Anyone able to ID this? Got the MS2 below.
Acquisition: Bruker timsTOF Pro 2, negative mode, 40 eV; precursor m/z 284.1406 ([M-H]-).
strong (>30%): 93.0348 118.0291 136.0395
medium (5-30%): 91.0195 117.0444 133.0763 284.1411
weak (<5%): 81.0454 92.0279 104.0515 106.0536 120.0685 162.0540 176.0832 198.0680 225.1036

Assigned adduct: [M-H]-. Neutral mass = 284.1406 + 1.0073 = 285.1479 Da.
Elemental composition C16H19N3O2 (+0.5 ppm, RDBE 9), picked from 23 formulas within 10 ppm.
With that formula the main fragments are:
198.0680 C11H8N3O-, loss of C5H10O
162.0540 C9H8NO2-, loss of C7H10N2
136.0395 C7H6NO2-, loss of C9H12N2
133.0763 C8H9N2-, loss of C8H9NO2
118.0291 C7H4NO-, loss of C9H14N2O
117.0444 C7H5N2-, loss of C9H13NO2
93.0348 C6H5O-, loss of C10H13N3O
91.0195 C6H3O-, loss of C10H15N3O
81.0454 C4H5N2-, loss of C12H13NO2
Compound: 2-(1H-imidazol-2-yl)-1-(2-methoxybenzoyl)piperidine. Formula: C16H19N3O2. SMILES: COc1ccccc1C(=O)N1CCCCC1c1ncc[nH]1.
